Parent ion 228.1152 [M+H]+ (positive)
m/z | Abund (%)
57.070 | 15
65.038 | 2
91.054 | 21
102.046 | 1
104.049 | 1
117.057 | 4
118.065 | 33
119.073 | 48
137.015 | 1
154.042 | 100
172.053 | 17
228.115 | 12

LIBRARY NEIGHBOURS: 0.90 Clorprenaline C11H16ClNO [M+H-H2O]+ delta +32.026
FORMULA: C12H18ClNO
FRAGMENTS: 172.053 C8H11ClNO+, 154.042 C8H9ClN+, 119.073 C8H9N+, 118.065 C8H8N+, 117.057 C8H7N+, 91.054 C7H7+, 57.070 C4H9+
SMILES: CC(C)(C)NCC(O)c1ccccc1Cl
INSTRUMENT: Orbitrap ID-X, MSn scans merged into one pseudo-MS2
COLLISION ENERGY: NCE 20/30/40/60 merged
